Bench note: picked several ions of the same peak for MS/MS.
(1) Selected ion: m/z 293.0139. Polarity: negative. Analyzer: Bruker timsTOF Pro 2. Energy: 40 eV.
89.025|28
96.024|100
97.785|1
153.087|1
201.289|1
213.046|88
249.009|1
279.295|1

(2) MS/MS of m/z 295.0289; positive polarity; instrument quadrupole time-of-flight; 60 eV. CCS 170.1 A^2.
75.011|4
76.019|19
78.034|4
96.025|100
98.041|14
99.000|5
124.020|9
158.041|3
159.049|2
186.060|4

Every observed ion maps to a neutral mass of 294.0212 from 293.0139 as [M-H]-; 294.0216 from 295.0289 as [M+H]+.
1. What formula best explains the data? C13H8ClFN2O3
2. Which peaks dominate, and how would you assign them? from the [M-H]- precursor, 213.046 C12H6FN2O-, 96.024 C5H3FN-
3. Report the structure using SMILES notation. O=C(O)c1cc(Cl)cc(NC(=O)c2cncc(F)c2)c1
